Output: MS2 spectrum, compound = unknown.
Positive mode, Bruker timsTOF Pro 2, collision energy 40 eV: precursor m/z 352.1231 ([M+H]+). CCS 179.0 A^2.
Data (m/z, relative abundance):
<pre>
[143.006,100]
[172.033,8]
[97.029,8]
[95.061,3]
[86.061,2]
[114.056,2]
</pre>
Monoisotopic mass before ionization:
351.1150
Parent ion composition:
C17H20ClFN3O2+
Product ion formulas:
172.033 C8H8ClFN+, 143.006 C7H5ClF+
Which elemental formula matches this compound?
C17H19ClFN3O2
Functional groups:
secondary amine; benzene ring; aryl fluoride; aryl chloride
Any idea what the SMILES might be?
Fc1c(Cl)cccc1CNCC1CCOC1c1nc(C2CC2)no1
State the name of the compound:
[(3-chloro-2-fluorophenyl)methyl]({[(2S,3S)-2-(3-cyclopropyl-1,2,4-oxadiazol-5-yl)oxolan-3-yl]methyl})amine
